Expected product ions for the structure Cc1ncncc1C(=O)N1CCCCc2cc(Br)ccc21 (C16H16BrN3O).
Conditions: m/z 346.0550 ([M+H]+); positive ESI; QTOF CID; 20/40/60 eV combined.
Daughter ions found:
**High (above 30% of base peak)** 346.0557 [C16H17BrN3O+] 121.0399 [C6H5N2O+] 94.0288
**Mid (5-30%)** 123.0560 [C6H7N2O+] 96.0446 [C5H6NO+] 93.0446 [C5H5N2+] 321.0434 226.0234 [C10H13BrN+] 302.0180 319.0465 261.9689 66.0337 [C4H4N+]
Ion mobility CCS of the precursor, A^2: 173.6
